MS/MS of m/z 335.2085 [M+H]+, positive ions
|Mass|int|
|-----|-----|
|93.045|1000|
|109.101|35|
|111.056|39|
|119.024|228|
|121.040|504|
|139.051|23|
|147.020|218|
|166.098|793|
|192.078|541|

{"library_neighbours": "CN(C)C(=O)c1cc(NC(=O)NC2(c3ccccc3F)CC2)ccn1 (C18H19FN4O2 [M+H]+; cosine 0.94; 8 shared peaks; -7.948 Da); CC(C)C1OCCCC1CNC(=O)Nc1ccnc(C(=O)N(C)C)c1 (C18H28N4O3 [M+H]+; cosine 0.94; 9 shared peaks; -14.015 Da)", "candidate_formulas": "C14H27FN4O4 (-1.2 ppm), C17H26N4O3 (+2.2 ppm), C17H34O2S2 (+3.6 ppm), C22H26N2O (-9.8 ppm); 20 CHNOPSFCl formulas within 10 ppm", "formula": "C17H26N4O3", "fragments": "192.078 C9H10N3O2+, 166.098 C8H12N3O+, 147.020 C7H3N2O2+, 121.040 C6H5N2O+, 119.024 C6H3N2O+, 111.056 C5H7N2O+, 109.101 C8H13+, 93.045 C5H5N2+", "smiles": "CN(C)C(=O)c1cc(NC(=O)NC2CC(C)(C)OC2(C)C)ccn1", "instrument": "Bruker timsTOF Pro 2", "collision_energy": "40 eV", "ccs": "189.9"}
